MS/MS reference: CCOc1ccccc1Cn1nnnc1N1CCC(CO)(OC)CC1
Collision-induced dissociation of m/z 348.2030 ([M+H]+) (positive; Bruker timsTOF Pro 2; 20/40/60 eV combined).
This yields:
77.0391 5 C6H5+
79.0547 4 C6H7+
91.0546 52 C7H7+
107.0495 12 C7H7O+
107.0860 9 C8H11+
115.0547 2 C9H7+
117.0704 3 C9H9+
135.0813 100 C9H11O+
316.1774 4 C16H22N5O2+
Collision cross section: 178.8
